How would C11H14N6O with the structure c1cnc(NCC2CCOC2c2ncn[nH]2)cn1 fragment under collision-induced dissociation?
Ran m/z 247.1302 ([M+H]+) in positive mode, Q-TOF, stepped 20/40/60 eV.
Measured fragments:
247.1308	100
108.0565	84
122.0723	56
140.0826	55
152.0830	47
79.0299	17
81.0455	9
83.0499	7
95.0611	6
134.0724	6
78.0347	6
124.0880	5
